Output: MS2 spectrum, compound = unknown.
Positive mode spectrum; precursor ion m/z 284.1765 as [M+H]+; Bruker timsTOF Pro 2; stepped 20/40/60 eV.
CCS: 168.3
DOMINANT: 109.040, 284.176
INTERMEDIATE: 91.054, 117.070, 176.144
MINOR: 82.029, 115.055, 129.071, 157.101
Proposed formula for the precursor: C17H22N3O+. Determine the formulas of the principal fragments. 176.144 C12H18N+; 117.070 C9H9+; 115.055 C9H7+; 109.040 C5H5N2O+; 91.054 C7H7+. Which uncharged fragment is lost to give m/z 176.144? C5H4N2O. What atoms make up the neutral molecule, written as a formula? C17H21N3O. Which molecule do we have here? 3-methyl-1-(5-methyl-1H-pyrazole-4-carbonyl)-4-phenylpiperidine. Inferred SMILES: Cc1[nH]ncc1C(=O)N1CCC(c2ccccc2)C(C)C1.
